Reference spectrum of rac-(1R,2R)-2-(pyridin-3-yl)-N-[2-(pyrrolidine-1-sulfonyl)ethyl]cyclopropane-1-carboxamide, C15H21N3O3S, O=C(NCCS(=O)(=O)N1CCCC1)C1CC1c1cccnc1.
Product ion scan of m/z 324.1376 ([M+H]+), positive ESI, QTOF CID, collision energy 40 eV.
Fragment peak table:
72.0818|4 [C4H10N+]
91.0551|14 [C7H7+]
117.0582|18 [C8H7N+]
118.0659|92 [C8H8N+]
144.0690|5 [C9H8N2+]
145.0767|19 [C9H9N2+]
146.0610|100 [C9H8NO+]
189.1027|11 [C11H13N2O+]
